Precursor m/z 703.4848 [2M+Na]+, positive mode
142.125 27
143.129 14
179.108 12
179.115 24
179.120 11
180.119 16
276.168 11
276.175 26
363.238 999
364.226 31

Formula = C17H32N4O3
Rdbe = 4
Smiles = CCCN1CCCN(C(=O)NC(C)C(C)N2CCOCC2)CC1=O
Instrument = Bruker timsTOF Pro 2
Collision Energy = 60 eV
Ccs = 269.5
